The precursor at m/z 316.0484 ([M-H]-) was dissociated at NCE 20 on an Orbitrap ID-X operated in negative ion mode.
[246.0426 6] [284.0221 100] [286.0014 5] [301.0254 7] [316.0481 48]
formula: C15H12ClN3O3
fragments: 301.0254 C14H8ClN3O3-; 286.0014 C13H5ClN3O3-; 284.0221 C14H7ClN3O2-; 246.0426 C12H9ClN3O-
smiles: COc1c(Cl)cc(-c2nc3ncccc3o2)cc1NC(C)=O
